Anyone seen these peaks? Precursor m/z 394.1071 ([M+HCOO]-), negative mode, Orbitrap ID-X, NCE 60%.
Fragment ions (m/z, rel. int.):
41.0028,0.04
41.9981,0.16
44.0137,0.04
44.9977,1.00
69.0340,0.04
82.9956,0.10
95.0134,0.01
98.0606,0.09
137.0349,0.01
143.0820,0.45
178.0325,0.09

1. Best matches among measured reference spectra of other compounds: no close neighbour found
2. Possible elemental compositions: C16H19N3O4S (-2.1 ppm), C24H15NO2 (-4.0 ppm), C15H17FN5O2P (-4.3 ppm); 45 CHNOPSFCl formulas within 5 ppm
3. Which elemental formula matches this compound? C16H19N3O4S
4. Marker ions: 41.9981 = cyanate
5. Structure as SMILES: Cc1oc(-c2cccs2)nc1CC(=O)N1CCC(O)(C(N)=O)CC1
